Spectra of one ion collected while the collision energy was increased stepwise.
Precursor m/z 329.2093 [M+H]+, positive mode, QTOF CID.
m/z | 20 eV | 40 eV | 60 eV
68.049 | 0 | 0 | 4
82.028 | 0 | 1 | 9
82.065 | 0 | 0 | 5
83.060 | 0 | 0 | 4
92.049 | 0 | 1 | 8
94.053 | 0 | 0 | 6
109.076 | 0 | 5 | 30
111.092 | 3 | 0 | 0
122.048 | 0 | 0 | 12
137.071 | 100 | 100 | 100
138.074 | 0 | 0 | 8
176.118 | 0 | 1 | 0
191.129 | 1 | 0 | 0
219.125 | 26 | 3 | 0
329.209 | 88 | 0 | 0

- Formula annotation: C17H24N6O
- Name: 3-(5-cyclopropyl-1H-1,2,4-triazol-3-yl)-1-(3-ethyl-1-methyl-1H-pyrazole-4-carbonyl)piperidine
- What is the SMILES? C1CCC(c2n[nH]c(C3CC3)n2)CN1C(=O)c1cn(C)nc1CC
